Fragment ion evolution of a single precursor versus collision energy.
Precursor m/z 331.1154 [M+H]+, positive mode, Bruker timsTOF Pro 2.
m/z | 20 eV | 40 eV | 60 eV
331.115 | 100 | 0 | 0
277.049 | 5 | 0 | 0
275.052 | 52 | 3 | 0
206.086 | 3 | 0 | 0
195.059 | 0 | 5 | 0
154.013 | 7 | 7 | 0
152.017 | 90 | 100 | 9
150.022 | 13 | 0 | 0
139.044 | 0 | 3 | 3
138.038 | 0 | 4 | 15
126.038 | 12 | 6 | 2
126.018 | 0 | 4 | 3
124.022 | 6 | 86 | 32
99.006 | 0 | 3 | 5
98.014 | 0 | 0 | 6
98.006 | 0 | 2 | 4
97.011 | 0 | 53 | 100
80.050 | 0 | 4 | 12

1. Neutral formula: C14H22N2O3S2
2. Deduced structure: CC(C)(C)N(CCS(C)(=O)=O)C(=O)c1scnc1C1CC1
3. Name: N-tert-butyl-4-cyclopropyl-N-(2-methanesulfonylethyl)-1,3-thiazole-5-carboxamide
